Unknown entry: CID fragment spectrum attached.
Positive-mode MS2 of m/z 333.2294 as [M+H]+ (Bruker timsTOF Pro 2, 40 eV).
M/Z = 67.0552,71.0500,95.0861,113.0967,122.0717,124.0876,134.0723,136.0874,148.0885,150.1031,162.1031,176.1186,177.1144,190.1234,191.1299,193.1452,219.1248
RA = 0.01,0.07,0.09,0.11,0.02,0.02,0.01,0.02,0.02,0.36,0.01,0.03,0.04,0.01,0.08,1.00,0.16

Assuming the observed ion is [M+H]+, M is 333.2294 - 1.0073 = 332.2221 Da.
My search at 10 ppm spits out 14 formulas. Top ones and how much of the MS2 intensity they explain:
C16H33N2O3P -2.3 ppm, 99%
C18H28N4O2 +2.7 ppm, 100%
C17H33ClN2O2 -2.8 ppm, 99%
C11H25FN10O +7.3 ppm, 90%
In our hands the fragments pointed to C18H28N4O2: +2.7 ppm, RDBE 7.
Top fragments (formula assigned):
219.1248 C11H15N4O+, loss of C7H14O
193.1452 C10H17N4+, loss of C8H12O2
191.1299 C10H15N4+, loss of C8H14O2
177.1144 C9H13N4+, loss of C9H16O2
150.1031 C8H12N3+, loss of C10H17NO2
113.0967 C7H13O+, loss of C11H16N4O
95.0861 C7H11+, loss of C11H18N4O2
71.0500 C4H7O+, loss of C14H22N4O
Parts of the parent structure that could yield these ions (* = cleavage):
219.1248 *C(=O)N1CCN(c2cc(C3CC3)n[nH]2)CC1
193.1452 *N1CCN(c2cc(C3CC3)n[nH]2)CC1
191.1299 *N1CCN(c2cc(C3CC3)n[nH]2)CC1
113.0967 *C1CCCOC1CC
The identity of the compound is CCC1OCCCC1C(=O)N1CCN(c2cc(C3CC3)n[nH]2)CC1, formula C18H28N4O2.
